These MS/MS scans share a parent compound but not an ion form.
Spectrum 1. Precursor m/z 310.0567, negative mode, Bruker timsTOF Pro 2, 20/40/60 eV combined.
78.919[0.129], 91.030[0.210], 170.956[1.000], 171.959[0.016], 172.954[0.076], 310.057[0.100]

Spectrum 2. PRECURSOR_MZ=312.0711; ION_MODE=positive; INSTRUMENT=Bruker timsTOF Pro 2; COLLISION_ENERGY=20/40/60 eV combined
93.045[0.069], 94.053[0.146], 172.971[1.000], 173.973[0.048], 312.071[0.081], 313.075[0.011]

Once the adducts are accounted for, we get 311.0640 from 310.0567 as [M-H]-, 311.0638 from 312.0711 as [M+H]+.
Formula: C13H18BrN3O
Fragments: from the [M+H]+ precursor, 172.971 C5H6BrN2+, 94.053 C5H6N2+, 93.045 C5H5N2+
Smiles: CC1(C)CCCC1NC(=O)Nc1ccncc1Br
Name: 1-(3-bromopyridin-4-yl)-3-(2,2-dimethylcyclopentyl)urea
